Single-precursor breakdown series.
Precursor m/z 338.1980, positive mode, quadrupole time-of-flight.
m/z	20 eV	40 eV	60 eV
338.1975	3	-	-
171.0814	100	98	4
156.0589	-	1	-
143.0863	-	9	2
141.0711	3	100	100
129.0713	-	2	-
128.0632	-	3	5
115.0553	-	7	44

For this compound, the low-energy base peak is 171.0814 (C12H11O+) and the high-energy base peak is 141.0711 (C11H9+).
Fragmented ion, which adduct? [M+H]+
For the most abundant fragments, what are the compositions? 171.0814 C12H11O+; 141.0711 C11H9+; 115.0553 C9H7+
What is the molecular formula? C19H23N5O
Candidate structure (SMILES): COc1ccc2ccccc2c1CN1CCC(n2cc(CN)nn2)C1
